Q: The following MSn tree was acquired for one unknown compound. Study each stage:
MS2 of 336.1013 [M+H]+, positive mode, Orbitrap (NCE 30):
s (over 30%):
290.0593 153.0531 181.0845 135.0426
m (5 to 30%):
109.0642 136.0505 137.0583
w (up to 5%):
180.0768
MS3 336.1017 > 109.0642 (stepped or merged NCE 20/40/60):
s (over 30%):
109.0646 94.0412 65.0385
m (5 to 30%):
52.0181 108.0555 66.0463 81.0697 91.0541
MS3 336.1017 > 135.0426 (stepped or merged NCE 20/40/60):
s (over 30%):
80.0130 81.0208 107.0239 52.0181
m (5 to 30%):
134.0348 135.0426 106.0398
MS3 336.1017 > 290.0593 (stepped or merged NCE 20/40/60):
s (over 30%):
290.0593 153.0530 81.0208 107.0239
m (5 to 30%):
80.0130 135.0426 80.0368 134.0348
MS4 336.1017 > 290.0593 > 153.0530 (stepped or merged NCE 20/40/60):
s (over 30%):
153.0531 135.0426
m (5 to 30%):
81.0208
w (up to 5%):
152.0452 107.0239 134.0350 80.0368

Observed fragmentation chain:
C15H18N3O4S+ -(C9H13O3S)-> C6H5N3O+
C15H18N3O4S+ -(C2H6O)-> C13H12N3O3S+ -(C7H5OS)-> C6H7N3O2+
1. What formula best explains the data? C15H17N3O4S
2. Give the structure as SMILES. CCOC(=O)c1cnn2c1N(S(=O)(=O)c1cccc(C)c1)CC2
